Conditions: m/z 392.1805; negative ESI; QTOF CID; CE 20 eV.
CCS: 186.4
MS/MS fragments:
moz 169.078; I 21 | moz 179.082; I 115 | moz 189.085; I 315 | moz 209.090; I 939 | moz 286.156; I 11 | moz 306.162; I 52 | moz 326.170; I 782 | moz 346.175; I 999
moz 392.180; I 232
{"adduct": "[M+HCOO]-", "neutral_mass": "347.1821", "precursor_ion": "C17H25F3N3O4-", "fragments": "346.175 C16H23F3N3O2-, 306.162 C16H21FN3O2-, 209.090 C8H12F3N2O-, 189.085 C8H11F2N2O-, 179.082 C9H11N2O2-", "neutral_losses": "CH2O2 (formic acid from the adduct) to 346.175", "formula": "C16H24F3N3O2", "rdbe": "5", "groups": "lactam, urea, trifluoromethyl", "smiles": "O=C1CC2(NC(=O)NC(C3CCCC3)C(F)(F)F)CCCCC2N1", "name": "rac-3-[(3aR,7aS)-2-oxo-octahydro-1H-indol-3a-yl]-1-(1-cyclopentyl-2,2,2-trifluoroethyl)urea"}
